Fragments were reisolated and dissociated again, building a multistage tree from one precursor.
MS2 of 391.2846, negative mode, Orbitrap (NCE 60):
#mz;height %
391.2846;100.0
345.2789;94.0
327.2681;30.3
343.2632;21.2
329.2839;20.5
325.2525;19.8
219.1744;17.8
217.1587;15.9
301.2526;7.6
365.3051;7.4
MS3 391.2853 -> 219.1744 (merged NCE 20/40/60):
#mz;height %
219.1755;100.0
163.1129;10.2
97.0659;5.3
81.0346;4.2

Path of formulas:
C24H39O4- -(C9H16O3)-> C15H23O-
ADDUCT	[M-H]-
FORMULA	C24H40O4
SMILES	C12C(O)CC3CCCCC3(C)C1CC(O)C1(C)C(C(C)CCC(=O)O)CCC21
NAME	Isodeoxycholic acid
